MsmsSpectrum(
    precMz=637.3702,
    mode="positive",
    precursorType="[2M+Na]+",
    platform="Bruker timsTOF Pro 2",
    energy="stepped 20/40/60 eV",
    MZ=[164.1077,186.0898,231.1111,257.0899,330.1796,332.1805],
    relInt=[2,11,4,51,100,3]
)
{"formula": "C16H25N3O3", "fragments": "330.1796 C16H25N3NaO3+; 257.0899 C12H14N2NaO3+; 186.0898 C10H13NNaO+", "smiles": "CCOc1ccccc1NC(C)C(=O)NC(=O)NC(C)(C)C"}
